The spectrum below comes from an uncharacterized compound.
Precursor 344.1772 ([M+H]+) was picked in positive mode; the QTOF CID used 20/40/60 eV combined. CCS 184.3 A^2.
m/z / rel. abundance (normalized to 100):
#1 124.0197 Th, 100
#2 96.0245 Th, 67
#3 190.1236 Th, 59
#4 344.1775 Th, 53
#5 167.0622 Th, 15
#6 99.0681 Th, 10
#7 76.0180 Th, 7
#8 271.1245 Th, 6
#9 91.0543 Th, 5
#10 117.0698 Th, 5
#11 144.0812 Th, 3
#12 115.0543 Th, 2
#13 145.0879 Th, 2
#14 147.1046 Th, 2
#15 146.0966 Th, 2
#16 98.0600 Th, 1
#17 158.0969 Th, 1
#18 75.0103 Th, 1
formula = C19H22FN3O2
smiles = CN(CC1OCCN(C)C1c1ccccc1)C(=O)c1cncc(F)c1
